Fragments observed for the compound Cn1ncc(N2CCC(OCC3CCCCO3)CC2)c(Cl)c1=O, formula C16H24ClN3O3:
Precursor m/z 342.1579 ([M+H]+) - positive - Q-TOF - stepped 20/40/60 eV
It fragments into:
strong (>30%): 172.028 [C6H7ClN3O+] 226.074 [C10H13ClN3O+] 342.158 [C16H25ClN3O3+]
medium (5-30%): 198.043 [C8H9ClN3O+]
weak (<5%): 154.006 155.050 170.012 [C6H5ClN3O+] 190.098 [C10H12N3O+]
